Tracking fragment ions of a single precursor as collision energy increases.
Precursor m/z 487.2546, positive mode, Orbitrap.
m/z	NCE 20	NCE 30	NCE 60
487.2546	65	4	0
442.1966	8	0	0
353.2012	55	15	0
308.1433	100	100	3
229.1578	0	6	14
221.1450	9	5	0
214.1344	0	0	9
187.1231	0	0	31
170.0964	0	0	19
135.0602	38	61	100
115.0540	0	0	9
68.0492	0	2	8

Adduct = [M+H]+
Fragments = 187.1231 C12H15N2+, 170.0964 C12H12N+, 135.0602 C9H8F+
Formula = C26H35FN4O2S
Smiles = c1cc(N2CCN(S(C)(=O)=O)CC2)ccc1C1CN(C2CCc3cccc(F)c32)CC1N(C)C
